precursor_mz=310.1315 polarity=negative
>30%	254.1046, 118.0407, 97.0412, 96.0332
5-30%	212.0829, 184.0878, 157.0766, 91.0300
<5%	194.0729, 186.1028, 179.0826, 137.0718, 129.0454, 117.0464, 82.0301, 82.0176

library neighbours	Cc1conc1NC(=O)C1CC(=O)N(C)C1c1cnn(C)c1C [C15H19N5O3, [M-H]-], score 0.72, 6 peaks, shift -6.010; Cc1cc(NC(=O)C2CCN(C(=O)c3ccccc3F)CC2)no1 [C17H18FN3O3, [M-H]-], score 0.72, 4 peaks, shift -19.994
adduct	[M-H]-
formula	C16H17N5O2
precursor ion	C16H16N5O2-
rdbe	11
smiles	Cc1cc(NC(=O)C2CCN(c3ccc(C#N)cn3)CC2)no1
instrument	Bruker timsTOF Pro 2
collision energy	40 eV
ccs	183.2
